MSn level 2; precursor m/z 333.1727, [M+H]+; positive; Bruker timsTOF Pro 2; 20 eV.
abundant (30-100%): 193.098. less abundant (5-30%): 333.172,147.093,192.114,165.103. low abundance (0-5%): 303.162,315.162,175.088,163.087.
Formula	C17H21FN4O2
Fragments	303.162 C16H20FN4O+, 193.098 C10H13N2O2+, 192.114 C10H14N3O+
Name	N-[1-(5-fluoropyridin-3-yl)ethyl]-1-methyl-3-(oxan-4-yl)-1H-pyrazole-4-carboxamide
Smiles	CC(NC(=O)c1cn(C)nc1C1CCOCC1)c1cncc(F)c1
